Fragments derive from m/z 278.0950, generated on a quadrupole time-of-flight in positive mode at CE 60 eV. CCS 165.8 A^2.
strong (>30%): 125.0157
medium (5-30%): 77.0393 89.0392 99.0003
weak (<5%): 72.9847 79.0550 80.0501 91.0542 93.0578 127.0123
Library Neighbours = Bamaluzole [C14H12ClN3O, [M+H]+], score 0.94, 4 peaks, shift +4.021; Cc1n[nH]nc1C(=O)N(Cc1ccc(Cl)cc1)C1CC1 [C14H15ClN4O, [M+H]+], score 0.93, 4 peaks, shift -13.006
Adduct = [M+H]+
Formula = C15H16ClNO2
Fragments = 125.0157 C7H6Cl+; 89.0392 C7H5+; 77.0393 C6H5+
Diagnostic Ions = 125.0157 = chlorobenzyl; 77.0393 = phenyl
Smiles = C#CC1(O)CCN(C(=O)Cc2ccc(Cl)cc2)CC1
Name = 2-(4-chlorophenyl)-1-(4-ethynyl-4-hydroxypiperidin-1-yl)ethan-1-one
